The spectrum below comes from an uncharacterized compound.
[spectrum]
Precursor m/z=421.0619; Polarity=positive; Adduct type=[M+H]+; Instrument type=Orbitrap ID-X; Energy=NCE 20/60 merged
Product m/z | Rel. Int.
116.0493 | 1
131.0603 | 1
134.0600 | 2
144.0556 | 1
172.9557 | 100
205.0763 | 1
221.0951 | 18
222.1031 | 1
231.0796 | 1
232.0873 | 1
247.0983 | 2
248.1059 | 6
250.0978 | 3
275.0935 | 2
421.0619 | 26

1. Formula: C22H14Cl2N4O
2. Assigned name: MD2-TLR4-IN-1
3. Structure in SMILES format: O=C(Nc1ccc2[nH]nc(-c3ccc4[nH]ccc4c3)c2c1)c1c(Cl)cccc1Cl
